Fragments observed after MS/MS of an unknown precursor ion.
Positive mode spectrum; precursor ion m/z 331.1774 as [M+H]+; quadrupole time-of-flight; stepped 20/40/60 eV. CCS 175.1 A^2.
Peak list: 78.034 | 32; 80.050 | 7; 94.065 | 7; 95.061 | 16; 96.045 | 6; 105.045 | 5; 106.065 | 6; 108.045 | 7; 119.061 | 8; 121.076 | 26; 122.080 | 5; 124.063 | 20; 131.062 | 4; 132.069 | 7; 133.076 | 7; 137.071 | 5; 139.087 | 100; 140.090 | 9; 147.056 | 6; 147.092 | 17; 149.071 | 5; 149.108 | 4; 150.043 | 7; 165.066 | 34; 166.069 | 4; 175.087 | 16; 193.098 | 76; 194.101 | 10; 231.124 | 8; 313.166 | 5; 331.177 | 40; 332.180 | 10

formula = C17H22N4O3
smiles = COc1cccnc1N(C)C(=O)C1CCCOC1c1ccnn1C
name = (2R,3R)-N-(3-methoxypyridin-2-yl)-N-methyl-2-(1-methyl-1H-pyrazol-5-yl)oxane-3-carboxamide
